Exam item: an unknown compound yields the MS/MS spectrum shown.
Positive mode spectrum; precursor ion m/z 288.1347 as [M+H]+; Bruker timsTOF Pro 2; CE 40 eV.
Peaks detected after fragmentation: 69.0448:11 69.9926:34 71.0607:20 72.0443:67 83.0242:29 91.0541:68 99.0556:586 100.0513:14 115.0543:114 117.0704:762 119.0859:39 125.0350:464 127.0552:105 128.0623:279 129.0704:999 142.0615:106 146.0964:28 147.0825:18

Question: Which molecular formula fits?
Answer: C15H17N3O3
Question: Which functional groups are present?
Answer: alcohol; urea; benzene ring
Question: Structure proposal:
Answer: Cc1cc(NC(=O)NC2(CO)Cc3ccccc3C2)no1
